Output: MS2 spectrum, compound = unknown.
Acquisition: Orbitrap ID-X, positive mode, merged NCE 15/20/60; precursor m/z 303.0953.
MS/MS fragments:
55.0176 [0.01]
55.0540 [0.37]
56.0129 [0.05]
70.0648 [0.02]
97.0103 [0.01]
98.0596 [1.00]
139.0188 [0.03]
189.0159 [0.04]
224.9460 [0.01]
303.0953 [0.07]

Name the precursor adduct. [M+H]+
Formula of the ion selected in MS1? C13H14F3N2O3+
Which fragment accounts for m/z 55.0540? C4H7+
Give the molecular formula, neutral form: C13H13F3N2O3
Which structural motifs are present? urea, benzene ring, pyrrolidine, trifluoromethyl
Tentative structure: O=C(NC1(C(F)(F)F)Oc2ccccc2O1)N1CCCC1
Identified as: N-[2-(trifluoromethyl)-1,3-benzodioxol-2-yl]pyrrolidine-1-carboxamide
